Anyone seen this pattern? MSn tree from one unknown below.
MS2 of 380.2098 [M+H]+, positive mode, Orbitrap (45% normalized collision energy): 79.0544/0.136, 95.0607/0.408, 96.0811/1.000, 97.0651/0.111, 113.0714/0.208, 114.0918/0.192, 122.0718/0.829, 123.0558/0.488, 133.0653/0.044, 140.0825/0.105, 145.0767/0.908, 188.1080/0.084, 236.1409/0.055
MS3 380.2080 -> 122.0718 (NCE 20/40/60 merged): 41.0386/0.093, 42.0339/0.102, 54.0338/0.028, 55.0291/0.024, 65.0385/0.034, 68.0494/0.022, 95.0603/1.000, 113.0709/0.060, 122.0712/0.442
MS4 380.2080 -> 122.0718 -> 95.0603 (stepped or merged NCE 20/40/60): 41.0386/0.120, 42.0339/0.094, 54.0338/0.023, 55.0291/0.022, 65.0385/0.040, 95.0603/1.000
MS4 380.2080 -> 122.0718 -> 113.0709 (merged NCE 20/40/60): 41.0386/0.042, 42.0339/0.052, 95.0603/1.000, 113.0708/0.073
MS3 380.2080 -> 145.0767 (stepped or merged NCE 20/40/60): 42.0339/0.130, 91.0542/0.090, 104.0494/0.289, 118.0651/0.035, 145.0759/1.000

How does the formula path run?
C21H26N5O2+ -(C15H18N2O2)-> C6H8N3+ -(CHN)-> C5H7N2+
C21H26N5O2+ -(C12H17N3O2)-> C9H9N2+
formula	C21H25N5O2
smiles	Cc1cc(CC(=O)NC2CC(Cn3ccnc3-c3ccccc3)CC2O)n[nH]1
